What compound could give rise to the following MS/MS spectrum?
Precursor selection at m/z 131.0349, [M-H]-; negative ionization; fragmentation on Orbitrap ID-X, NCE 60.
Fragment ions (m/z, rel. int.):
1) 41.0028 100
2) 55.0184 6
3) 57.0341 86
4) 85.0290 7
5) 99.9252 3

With [M-H]- as the ion type, we get M = 131.0349 + 1.0073 = 132.0422.
Candidate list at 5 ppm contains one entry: C5H8O4 (-0.6 ppm, RDBE 2).
Working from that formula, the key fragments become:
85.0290 C4H5O2-, loss of formic acid (or H2O + CO) (CH2O2)
57.0341 C3H5O-, loss of C2H2O3
55.0184 C3H3O-, loss of C2H4O3
41.0028 C2HO-, loss of C3H6O3
Which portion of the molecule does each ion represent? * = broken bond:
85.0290 *C1(O)CCOC1
57.0341 *CCOC*
55.0184 *CCOC*
These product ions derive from O=C(O)C1(O)CCOC1, molecular formula C5H8O4.
